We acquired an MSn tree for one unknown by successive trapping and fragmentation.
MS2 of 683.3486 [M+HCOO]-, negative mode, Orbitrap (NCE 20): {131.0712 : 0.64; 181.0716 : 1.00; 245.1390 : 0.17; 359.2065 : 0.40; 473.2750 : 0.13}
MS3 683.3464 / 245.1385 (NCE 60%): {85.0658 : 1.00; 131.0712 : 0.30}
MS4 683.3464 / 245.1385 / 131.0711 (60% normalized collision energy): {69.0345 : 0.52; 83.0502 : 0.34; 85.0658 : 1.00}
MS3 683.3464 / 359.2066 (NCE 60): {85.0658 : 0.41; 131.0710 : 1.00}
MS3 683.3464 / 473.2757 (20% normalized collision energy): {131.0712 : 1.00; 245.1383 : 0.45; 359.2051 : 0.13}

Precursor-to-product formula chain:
C31H55O16-, minus C19H34O11 gives C12H21O5-, minus C6H10O2 gives C6H11O3-
C31H55O16-, minus C13H24O9 gives C18H31O7-
C31H55O16-, minus C7H14O7 gives C24H41O9-
Formula: C30H54O14
Smiles: OC(C(O)COC(=O)C(OC(=O)C(OC(=O)C(OC(=O)C(O)C(C)CC)C(C)CC)C(C)CC)C(C)CC)C(O)C(O)CO
